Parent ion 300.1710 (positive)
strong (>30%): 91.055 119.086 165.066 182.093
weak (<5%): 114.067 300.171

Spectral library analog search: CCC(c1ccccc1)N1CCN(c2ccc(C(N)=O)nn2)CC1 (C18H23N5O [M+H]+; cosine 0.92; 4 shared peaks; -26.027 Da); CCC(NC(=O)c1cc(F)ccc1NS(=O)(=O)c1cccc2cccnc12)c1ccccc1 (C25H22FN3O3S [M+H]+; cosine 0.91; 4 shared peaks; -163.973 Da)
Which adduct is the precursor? [M+H]+
Which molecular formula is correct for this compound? C17H21N3O2
Fingerprint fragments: 91.055 = benzyl/tropylium
Double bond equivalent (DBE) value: 9
Molecular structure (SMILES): CCC(NC(=O)CCc1nnc(C2CC2)o1)c1ccccc1
Instrument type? Bruker timsTOF Pro 2
Which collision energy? 20 eV
CCS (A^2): 179.3
